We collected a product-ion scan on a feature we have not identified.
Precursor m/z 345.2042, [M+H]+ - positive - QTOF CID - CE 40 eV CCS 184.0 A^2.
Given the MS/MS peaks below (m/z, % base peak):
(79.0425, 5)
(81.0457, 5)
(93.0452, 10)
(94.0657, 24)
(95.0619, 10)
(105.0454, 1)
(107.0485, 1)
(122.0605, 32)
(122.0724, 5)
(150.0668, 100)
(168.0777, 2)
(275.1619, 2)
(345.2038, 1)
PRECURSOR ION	C17H25N6O2+
FRAGMENTS	150.0668 C7H8N3O+, 122.0605 C7H8NO+, 95.0619 C5H7N2+, 94.0657 C6H8N+, 93.0452 C5H5N2+
FORMULA	C17H24N6O2
SMILES	C(=O)(c1ccc(N(C)C)nn1)N1CCCC(c2noc(C(C)C)n2)C1
